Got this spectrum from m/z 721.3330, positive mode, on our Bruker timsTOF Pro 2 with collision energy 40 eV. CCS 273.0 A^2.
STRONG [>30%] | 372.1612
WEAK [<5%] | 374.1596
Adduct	[2M+Na]+
Formula	C19H27NO3S
Fragments	372.1612 C19H27NNaO3S+
